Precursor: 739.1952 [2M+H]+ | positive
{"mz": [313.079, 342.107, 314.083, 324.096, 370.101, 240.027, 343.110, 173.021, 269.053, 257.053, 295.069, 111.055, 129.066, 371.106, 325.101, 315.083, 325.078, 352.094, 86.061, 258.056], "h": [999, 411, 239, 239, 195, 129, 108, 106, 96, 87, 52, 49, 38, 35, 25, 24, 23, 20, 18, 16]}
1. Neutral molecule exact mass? 369.0936
2. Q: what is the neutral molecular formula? C16H14F3N3O4
3. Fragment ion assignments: 370.101 C16H15F3N3O4+, 313.079 C14H12F3N2O3+, 240.027 C11H5F3NO2+
4. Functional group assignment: amide, lactam, alcohol, benzene ring, piperazine, trifluoromethyl
5. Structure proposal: O=C1CN(C(=O)c2cc(-c3ccccc3C(F)(F)F)on2)CC(CO)N1
6. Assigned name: (6S)-6-(hydroxymethyl)-4-{5-[2-(trifluoromethyl)phenyl]-1,2-oxazole-3-carbonyl}piperazin-2-one
7. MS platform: Bruker timsTOF Pro 2
8. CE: 60 eV
9. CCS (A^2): 245.6
